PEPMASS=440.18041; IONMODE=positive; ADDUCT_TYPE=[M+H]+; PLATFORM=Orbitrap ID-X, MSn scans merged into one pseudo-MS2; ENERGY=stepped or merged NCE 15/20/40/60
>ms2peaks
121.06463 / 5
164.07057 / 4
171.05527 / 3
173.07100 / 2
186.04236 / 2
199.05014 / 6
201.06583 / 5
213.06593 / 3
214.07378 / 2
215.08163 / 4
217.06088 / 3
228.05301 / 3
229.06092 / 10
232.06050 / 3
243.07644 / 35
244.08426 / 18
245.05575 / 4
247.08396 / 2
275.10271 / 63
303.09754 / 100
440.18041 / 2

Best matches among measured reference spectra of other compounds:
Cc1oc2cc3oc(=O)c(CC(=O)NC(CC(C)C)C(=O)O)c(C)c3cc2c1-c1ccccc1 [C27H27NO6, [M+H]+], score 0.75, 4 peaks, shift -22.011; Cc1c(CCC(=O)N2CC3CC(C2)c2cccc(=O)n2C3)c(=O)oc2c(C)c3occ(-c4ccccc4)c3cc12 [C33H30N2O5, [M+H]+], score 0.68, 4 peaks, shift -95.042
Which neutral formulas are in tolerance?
C15H26F5N3O6 (-2.4 ppm), C23H25N3O6 (-2.7 ppm), C17H29ClF2N5O2P (+3.6 ppm); 90 CHNOPSFCl formulas within 5 ppm
So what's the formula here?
C23H25N3O6
Key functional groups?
amide; methoxy; benzene ring
Write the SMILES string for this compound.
COc1cccc(CNC(=O)Cn2nc(-c3cc(OC)c(OC)c(OC)c3)ccc2=O)c1
